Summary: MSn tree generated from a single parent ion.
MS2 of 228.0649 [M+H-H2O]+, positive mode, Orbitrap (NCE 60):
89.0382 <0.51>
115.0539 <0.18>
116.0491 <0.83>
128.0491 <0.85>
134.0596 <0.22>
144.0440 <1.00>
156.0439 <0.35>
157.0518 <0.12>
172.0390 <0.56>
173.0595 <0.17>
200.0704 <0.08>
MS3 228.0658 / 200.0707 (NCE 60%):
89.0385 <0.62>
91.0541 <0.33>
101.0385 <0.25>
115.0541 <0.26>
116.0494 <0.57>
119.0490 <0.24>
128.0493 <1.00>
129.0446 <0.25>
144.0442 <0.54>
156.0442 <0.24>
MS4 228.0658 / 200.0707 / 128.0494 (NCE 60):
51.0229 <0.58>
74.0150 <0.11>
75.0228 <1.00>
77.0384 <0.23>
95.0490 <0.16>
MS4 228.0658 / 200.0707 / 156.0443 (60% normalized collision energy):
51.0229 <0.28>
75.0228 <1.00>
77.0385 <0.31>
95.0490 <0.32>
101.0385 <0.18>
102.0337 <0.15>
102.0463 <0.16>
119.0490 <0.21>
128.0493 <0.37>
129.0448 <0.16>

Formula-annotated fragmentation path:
C13H10NO3+, minus CO gives C12H10NO2+, minus C3H4O2 gives C9H6N+
C13H10NO3+, minus CO gives C12H10NO2+, minus C2H4O gives C10H6NO+
{"formula": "C13H11NO4", "name": "4-(2,3-dihydro-1,4-benzodioxin-6-yl)-1H-pyrrole-3-carboxylic acid", "smiles": "O=C(O)c1c[nH]cc1-c1ccc2c(c1)OCCO2"}
